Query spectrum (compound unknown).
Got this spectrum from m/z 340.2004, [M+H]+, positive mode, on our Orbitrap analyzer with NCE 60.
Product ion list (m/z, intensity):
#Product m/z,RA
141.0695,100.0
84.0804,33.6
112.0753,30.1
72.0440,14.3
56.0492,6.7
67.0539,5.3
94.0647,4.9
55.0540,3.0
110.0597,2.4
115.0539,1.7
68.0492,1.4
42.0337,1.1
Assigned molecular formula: C20H25N3O2. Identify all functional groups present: amide, urea, benzene ring, piperidine. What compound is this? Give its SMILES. C(NC(=O)C1CCN(C(=O)N(C)C)CC1)c1cccc2ccccc12.
